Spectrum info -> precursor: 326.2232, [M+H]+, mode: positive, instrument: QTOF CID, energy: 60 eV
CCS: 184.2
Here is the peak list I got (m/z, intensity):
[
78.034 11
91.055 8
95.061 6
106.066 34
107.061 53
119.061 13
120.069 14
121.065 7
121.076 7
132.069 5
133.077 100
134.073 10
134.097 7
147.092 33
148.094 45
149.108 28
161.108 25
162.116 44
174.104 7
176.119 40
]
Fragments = 176.119 C10H14N3+; 162.116 C10H14N2+; 133.077 C8H9N2+; 107.061 C6H7N2+; 106.066 C7H8N+
Formula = C20H27N3O
Rdbe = 9
Groups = alcohol; secondary amine; aniline nitrogen; benzene ring; pyridine; pyrrolidine
Smiles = CCC(CO)(NCc1ccc(N2CCCC2)nc1)c1ccccc1
